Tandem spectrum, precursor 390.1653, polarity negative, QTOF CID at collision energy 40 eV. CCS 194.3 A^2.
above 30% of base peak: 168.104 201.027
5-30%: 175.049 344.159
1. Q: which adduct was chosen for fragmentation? [M+HCOO]-
2. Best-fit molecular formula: C16H22F3N3O2
3. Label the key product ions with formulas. 344.159 C16H21F3N3O2-, 175.049 C7H6F3N2-, 168.104 C9H14NO2-
4. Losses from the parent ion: CH2O2 (formic acid from the adduct) to 344.159
5. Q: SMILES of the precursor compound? O=C(NCc1cccc(C(F)(F)F)n1)NC(CO)C1CCCCC1
